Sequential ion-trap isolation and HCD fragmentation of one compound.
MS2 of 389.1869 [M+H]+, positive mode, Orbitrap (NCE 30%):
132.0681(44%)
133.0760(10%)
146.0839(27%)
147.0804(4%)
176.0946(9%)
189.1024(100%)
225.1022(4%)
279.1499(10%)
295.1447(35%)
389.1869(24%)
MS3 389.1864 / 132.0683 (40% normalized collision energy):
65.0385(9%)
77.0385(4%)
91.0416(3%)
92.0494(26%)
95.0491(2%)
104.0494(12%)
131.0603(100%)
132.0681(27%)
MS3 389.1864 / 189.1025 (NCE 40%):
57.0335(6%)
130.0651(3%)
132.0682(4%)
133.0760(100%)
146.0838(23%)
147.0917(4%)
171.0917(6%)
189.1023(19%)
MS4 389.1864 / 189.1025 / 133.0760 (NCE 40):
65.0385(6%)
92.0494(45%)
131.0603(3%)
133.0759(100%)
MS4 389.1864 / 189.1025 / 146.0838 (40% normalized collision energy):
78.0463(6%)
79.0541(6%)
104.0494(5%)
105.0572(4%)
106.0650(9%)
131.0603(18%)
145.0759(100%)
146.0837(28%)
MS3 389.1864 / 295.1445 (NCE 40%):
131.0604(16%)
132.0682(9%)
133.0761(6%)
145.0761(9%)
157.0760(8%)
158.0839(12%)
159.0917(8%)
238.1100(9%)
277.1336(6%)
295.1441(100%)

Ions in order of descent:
C24H25N2O3+, minus C16H17O3 gives C8H8N2+
C24H25N2O3+, minus C13H12O2 gives C11H13N2O+, minus C3H4O gives C8H9N2+
C24H25N2O3+, minus C13H12O2 gives C11H13N2O+, minus C2H3O gives C9H10N2+
C24H25N2O3+, minus C6H6O gives C18H19N2O2+
formula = C24H24N2O3
smiles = c1ccc(OCc2nc3ccccc3n2CC(O)COc2ccc(C)cc2)cc1
